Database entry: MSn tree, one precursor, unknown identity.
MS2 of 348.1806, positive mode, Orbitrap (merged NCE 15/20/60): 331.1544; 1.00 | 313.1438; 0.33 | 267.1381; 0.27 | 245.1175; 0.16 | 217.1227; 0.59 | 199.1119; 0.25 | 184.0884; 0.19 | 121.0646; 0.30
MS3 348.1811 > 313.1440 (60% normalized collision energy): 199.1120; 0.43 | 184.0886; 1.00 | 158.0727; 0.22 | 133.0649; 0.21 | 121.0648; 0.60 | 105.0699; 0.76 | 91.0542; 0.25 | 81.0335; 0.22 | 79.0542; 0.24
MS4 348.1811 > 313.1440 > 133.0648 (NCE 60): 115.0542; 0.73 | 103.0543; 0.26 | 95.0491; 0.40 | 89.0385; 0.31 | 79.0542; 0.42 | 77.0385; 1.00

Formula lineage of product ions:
C19H26NO5+ -(H5NO)-> C19H21O4+ -(C10H12O3)-> C9H9O+
adduct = [M+NH4]+
formula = C19H22O5
class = Prenol lipids / Terpene lactones
np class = Terpenoids / Diterpenoids / Colensane and Clerodane diterpenoids
smiles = CC1=CC(=O)CC2C1(O)CCC(C)C21CC(c2ccoc2)OC1=O
name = 5'-(furan-3-yl)-4a-hydroxy-4,7-dimethylspiro[5,6,7,8a-tetrahydro-1H-naphthalene-8,3'-oxolane]-2,2'-dione
reported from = Croton schiedeanus
